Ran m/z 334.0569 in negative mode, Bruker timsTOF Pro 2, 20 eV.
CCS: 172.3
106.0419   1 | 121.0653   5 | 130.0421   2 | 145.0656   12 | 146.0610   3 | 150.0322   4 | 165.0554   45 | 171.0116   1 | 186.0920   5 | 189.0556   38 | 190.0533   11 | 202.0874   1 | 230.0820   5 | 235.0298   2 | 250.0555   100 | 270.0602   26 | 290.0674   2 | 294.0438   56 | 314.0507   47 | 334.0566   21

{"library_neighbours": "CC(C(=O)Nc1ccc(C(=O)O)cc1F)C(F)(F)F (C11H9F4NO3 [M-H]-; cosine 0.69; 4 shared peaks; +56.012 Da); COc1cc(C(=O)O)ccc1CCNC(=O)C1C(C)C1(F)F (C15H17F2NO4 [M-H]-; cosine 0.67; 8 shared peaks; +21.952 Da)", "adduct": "[M-H]-", "formula": "C13H15F2NO5S", "smiles": "COc1cc(S(=O)(=O)NC2(C)CC(F)(F)C2)ccc1C(=O)O"}
